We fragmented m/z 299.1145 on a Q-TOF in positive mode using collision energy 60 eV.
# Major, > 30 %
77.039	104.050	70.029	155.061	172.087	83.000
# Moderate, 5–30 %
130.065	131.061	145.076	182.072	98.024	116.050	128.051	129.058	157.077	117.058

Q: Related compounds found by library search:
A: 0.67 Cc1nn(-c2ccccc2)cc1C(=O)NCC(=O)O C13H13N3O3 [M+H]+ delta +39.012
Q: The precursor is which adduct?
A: [M+H]+
Q: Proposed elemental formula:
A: C15H14N4O3
Q: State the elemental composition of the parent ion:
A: C15H15N4O3+
Q: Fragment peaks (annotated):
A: 182.072 C11H8N3+; 172.087 C10H10N3+; 155.061 C10H7N2+; 145.076 C9H9N2+; 98.024 C4H4NO2+; 83.000 C3HNO2+; 77.039 C6H5+; 70.029 C3H4NO+
Q: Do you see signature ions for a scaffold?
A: 77.039 = phenyl
Q: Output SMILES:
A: COc1cc(C(=O)Nc2cn(-c3ccccc3)nc2C)on1
